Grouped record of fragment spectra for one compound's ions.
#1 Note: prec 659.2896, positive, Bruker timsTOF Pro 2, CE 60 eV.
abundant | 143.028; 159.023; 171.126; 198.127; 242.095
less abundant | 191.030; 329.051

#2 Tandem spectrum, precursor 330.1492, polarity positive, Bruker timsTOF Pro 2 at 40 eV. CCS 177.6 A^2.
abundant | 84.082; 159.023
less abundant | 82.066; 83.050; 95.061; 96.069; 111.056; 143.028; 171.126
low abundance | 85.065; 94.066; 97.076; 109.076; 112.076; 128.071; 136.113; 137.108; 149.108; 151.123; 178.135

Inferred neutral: 329.1412 from 659.2896 as [2M+H]+, 329.1419 from 330.1492 as [M+H]+
Elemental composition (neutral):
C14H23N3O4S
Exercise: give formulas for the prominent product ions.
from the [M+H]+ precursor, 171.126 C9H17NO2+, 143.028 C5H7N2OS+, 96.069 C5H8N2+, 84.082 C5H10N+, 83.050 C5H7O+
Annotated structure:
Cc1c(S(=O)(=O)N2CC(C)(C)OC3(CCOC3)C2)cnn1C
